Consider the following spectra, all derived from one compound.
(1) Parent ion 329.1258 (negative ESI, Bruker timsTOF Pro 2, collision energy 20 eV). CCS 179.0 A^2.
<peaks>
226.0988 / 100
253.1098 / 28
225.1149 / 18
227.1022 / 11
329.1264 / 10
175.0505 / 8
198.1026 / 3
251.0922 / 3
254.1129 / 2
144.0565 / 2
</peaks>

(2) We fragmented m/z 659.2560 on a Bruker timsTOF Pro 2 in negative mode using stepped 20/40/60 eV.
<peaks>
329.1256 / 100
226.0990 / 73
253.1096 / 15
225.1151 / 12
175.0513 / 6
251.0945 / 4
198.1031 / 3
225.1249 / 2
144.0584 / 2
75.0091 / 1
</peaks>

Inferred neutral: 330.1331 from 329.1258 as [M-H]-; 330.1316 from 659.2560 as [2M-H]-
Empirical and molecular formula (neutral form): C16H18N4O4. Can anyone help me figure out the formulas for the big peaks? from the [2M-H]- precursor, 329.1256 C16H17N4O4-, 253.1096 C14H13N4O-, 251.0945 C14H11N4O-, 226.0990 C13H12N3O-, 225.1151 C13H13N4-. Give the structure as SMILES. COCC1(C(=O)O)CCCN1C(=O)c1ccc(-n2cnnc2)cc1.
